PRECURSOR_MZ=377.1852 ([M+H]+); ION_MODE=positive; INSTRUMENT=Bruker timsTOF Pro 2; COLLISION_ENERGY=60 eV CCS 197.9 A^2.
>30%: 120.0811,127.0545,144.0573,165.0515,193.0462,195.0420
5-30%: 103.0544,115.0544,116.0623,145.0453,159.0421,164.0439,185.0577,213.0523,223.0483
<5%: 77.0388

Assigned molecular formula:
C21H23F3N2O
Proposed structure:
FC(F)(F)c1ccc(C2CC2C(=O)NCC(c2ccccc2)N(C)C)cc1
Substance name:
N-[2-(dimethylamino)-2-phenylethyl]-2-[4-(trifluoromethyl)phenyl]cyclopropane-1-carboxamide
